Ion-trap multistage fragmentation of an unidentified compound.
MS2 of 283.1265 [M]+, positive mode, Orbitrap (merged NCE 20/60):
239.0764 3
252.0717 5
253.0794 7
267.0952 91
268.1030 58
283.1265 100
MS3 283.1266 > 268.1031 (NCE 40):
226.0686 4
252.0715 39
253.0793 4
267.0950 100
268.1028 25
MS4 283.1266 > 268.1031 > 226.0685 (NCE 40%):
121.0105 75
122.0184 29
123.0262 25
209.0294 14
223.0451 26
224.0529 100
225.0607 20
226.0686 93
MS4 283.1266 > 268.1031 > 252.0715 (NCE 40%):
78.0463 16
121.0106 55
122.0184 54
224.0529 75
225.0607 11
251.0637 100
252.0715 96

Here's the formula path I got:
C17H19N2S+ -(CH3)-> C16H16N2S+ -(C2H4N)-> C14H12NS+
C17H19N2S+ -(CH3)-> C16H16N2S+ -(CH4)-> C15H12N2S+
Formula	C17H19N2S+
Class	Organoheterocyclic compounds / Benzothiazoles
Smiles	N(C)(C)c1ccc(-c2sc3cc(C)ccc3[n+]2C)cc1
